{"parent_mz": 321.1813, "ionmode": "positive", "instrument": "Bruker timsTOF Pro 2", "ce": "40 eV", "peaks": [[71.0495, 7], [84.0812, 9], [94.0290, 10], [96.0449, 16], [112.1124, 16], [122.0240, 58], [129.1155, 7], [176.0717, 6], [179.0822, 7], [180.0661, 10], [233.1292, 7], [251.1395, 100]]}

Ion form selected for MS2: [M+H]+
Elemental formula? C17H24N2O4
Elucidated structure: CC1(C)CN(C(=O)c2ccnc(OC3CCOC3)c2)CCCO1
What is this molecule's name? 2,2-dimethyl-4-[2-(oxolan-3-yloxy)pyridine-4-carbonyl]-1,4-oxazepane
